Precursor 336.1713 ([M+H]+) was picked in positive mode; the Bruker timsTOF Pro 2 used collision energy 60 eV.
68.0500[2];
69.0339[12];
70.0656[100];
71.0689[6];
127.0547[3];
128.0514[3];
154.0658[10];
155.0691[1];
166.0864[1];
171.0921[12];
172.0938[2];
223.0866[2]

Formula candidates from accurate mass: C13H21N9S (-0.1 ppm), C15H24F3N3S (-0.8 ppm), C20H21N3O2 (+1.9 ppm), C17H25ClF3N (+3.8 ppm), C15H27FNO4P (-6.4 ppm); 36 CHNOPSFCl formulas within 10 ppm
Based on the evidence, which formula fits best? C20H21N3O2
Identify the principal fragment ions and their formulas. 171.0921 C11H11N2+, 154.0658 C11H8N+, 70.0656 C4H8N+, 69.0339 C4H5O+
Molecule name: 1-cyclopropanecarbonyl-N-(5-phenylpyridin-2-yl)pyrrolidine-2-carboxamide
Translate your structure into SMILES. O=C(Nc1ccc(-c2ccccc2)cn1)C1CCCN1C(=O)C1CC1
